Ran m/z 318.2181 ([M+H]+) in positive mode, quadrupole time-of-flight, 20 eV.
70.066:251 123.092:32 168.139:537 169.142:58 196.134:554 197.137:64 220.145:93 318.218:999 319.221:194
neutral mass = 317.2103
formula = C18H27N3O2
smiles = C1(C(=O)Nc2ncccc2CC)CCCN1C(=O)CC(C)(C)C
